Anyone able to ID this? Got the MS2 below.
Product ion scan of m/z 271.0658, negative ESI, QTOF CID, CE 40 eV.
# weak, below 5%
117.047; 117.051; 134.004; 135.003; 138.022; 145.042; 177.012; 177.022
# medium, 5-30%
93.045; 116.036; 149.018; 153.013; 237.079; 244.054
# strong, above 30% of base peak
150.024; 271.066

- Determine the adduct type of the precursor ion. [M-H]-
- Which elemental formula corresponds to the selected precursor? C13H11N4OS-
- Annotate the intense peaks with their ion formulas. 150.024 C7H6N2S-, 149.018 C7H5N2S-, 93.045 C5H5N2-
- Composition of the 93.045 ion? C5H5N2-
- Which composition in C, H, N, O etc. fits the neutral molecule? C13H12N4OS
- Which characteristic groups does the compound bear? amide, nitrile, thiophene
- SMILES: Cc1cnc(C(=O)Nc2sc(C)c(C)c2C#N)cn1
- Record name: N-(3-cyano-4,5-dimethylthiophen-2-yl)-5-methylpyrazine-2-carboxamide
